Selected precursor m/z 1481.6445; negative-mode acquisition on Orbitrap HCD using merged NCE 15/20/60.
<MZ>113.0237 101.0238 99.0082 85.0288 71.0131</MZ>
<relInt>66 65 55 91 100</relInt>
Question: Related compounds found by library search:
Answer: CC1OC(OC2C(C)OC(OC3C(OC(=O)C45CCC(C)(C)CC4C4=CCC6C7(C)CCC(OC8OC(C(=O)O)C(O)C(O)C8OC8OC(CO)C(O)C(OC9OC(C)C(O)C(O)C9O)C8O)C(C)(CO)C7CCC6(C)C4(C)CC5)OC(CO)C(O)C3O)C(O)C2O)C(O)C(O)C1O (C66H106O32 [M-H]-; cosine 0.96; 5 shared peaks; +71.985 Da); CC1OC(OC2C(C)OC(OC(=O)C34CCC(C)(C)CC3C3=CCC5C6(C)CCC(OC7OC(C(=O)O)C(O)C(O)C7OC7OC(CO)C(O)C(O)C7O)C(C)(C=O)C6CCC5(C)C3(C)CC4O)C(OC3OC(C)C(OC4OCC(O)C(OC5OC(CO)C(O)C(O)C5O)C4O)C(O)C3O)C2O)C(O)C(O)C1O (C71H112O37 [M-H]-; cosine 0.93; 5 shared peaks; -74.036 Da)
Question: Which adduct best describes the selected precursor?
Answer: [M+HCOO]-
Question: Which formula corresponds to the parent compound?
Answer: C67H104O33
Question: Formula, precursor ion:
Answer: C68H105O35-
Question: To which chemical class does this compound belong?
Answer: Lipids and lipid-like molecules > Prenol lipids
Question: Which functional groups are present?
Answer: carboxylic acid, ester, alcohol, glycoside
Question: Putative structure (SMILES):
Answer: CC(=O)OCC1OC(OC2C(O)COC(OC3C(O)C(C)(C)CC4C5=CCC6C7(C)CCC(OC8OC(C(=O)O)C(O)C(O)C8OC8OC(CO)C(O)C(O)C8OC8OC(CO)C(O)C(O)C8O)C(C)(CO)C7CCC6(C)C5(C)CCC43C)C2O)C(OC(C)=O)C(OC(C)=O)C1OC(C)=O
Question: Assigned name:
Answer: soyasaponin Ab
